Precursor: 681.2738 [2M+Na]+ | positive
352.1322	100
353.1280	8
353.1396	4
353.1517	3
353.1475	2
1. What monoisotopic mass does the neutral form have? 329.1427
2. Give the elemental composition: C19H20FNO3
3. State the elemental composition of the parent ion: C38H40F2N2NaO6+
4. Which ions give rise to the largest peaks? 352.1322 C19H20FNNaO3+
5. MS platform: Bruker timsTOF Pro 2
6. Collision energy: 20 eV
7. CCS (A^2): 253.0
